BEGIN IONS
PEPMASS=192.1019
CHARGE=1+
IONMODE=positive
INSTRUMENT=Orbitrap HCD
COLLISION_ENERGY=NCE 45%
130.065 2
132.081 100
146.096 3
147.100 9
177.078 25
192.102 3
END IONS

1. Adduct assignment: [M+H]+
2. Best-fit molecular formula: C11H13NO2
3. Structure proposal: CN1CCc2cc(CC(=O)O)ccc21
